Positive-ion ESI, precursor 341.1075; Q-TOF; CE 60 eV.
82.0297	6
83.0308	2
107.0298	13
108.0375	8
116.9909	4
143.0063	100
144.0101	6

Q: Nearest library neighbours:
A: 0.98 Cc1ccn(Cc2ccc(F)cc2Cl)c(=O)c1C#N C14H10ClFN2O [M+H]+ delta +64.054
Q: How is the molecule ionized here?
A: [M+H]+
Q: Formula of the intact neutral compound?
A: C16H18ClFN2O3
Q: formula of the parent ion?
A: C16H19ClFN2O3+
Q: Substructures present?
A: amide; methoxy; benzene ring; aryl fluoride; aryl chloride
Q: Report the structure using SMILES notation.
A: COCCN(Cc1ccc(F)cc1Cl)C(=O)c1c(C)noc1C
